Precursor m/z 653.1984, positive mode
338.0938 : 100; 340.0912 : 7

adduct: [2M+Na]+
neutral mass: 315.1041
formula: C16H17N3O2S
instrument: Bruker timsTOF Pro 2
collision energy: 20 eV
ccs: 234.2
